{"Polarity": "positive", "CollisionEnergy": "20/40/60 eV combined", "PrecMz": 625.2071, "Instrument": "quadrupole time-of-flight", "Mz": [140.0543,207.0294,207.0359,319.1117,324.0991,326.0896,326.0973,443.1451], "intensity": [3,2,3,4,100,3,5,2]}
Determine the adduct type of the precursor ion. [2M+Na]+. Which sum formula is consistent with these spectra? C12H19N3O4S. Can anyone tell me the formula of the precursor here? C24H38N6NaO8S2+. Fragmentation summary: 324.0991 C12H19N3NaO4S+. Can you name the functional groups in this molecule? amide; sulfonamide; piperidine. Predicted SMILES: Cc1cc(C(=O)N2CCCCC2CNS(C)(=O)=O)no1.
